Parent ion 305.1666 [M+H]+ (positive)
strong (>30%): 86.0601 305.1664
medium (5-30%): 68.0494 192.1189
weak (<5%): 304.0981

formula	C17H21FN2O2
precursor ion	C17H22FN2O2+
fragments	192.1189 C12H15FN+, 86.0601 C4H8NO+, 68.0494 C4H6N+
name	5-({4'-fluoro-1',2'-dihydrospiro[cyclopentane-1,3'-indol]-1'-yl}carbonyl)pyrrolidin-3-ol
smiles	N1(C(=O)C2CC(O)CN2)CC2(CCCC2)c2c(F)cccc21
instrument	Bruker timsTOF Pro 2
collision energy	20 eV
ccs	174.3
